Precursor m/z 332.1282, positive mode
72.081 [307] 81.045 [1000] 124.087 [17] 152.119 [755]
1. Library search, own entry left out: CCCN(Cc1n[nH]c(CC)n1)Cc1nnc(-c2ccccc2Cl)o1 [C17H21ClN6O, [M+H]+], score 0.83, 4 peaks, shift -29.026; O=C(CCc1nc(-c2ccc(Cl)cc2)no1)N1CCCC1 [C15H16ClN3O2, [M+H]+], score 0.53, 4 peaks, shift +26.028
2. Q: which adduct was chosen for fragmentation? [M+H]+
3. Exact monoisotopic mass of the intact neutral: 331.1200
4. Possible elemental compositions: C14H17N7OS (-1.8 ppm), C16H18ClN5O (+2.8 ppm), C10H19F2N3O7 (+5.5 ppm), C12H24F2NO3PS (+8.1 ppm); 61 CHNOPSFCl formulas within 10 ppm
5. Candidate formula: C16H18ClN5O
6. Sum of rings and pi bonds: 10
7. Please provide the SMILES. CCCN(Cc1cc[nH]n1)Cc1nnc(-c2ccccc2Cl)o1
8. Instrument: Bruker timsTOF Pro 2
9. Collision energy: 40 eV
10. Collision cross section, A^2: 179.8
